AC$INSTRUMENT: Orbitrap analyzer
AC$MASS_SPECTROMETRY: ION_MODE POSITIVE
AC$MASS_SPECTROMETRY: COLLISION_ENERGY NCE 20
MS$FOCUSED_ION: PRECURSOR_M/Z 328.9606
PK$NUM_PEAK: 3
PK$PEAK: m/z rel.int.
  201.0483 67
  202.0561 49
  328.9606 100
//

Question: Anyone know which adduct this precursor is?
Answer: [M+H]+
Question: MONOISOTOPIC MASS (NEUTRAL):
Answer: 327.9531
Question: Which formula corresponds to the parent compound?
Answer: C11H9IN2S
Question: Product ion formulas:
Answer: 202.0561 C11H10N2S+, 201.0483 C11H9N2S+
Question: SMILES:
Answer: Cc1ccc(Sc2ncccc2I)nc1
Question: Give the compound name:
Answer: 3-iodo-2-pyridinyl 5-methyl-2-pyridinyl sulfide
